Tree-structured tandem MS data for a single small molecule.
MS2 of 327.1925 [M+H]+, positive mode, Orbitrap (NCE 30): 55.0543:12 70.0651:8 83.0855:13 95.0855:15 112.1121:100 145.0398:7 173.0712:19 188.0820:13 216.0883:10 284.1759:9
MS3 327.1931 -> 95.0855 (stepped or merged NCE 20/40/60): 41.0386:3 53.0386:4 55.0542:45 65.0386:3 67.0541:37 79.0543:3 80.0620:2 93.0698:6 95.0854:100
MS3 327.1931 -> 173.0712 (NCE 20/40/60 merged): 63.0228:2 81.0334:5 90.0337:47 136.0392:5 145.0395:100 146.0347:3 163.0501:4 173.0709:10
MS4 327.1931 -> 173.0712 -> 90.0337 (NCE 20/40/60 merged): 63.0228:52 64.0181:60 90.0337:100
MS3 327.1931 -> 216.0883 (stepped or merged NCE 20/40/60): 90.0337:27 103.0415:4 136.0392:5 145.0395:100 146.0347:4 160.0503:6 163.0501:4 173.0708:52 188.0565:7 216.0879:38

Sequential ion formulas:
C17H23N6O+ -(C10H12N6O)-> C7H11+
C17H23N6O+ -(C7H14N4)-> C10H9N2O+ -(C4H5NO)-> C6H4N+
C17H23N6O+ -(C7H13N)-> C10H10N5O+
Question: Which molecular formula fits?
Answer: C17H22N6O
Question: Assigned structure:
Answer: CCn1nnnc1-c1cccc(NC(=O)N2CCC(C3CC3)C2)c1
